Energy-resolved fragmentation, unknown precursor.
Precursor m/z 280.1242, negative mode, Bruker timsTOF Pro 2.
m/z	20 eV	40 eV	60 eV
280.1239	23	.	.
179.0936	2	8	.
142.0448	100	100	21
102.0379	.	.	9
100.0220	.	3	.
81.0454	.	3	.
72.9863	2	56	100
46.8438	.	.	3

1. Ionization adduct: [M-H]-
2. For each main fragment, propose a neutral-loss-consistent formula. 142.0448 C5H8N3S-
3. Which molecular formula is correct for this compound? C12H19N5OS
4. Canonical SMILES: CC(C)c1nnc(NC(=O)NCCN2CC=CC2)s1
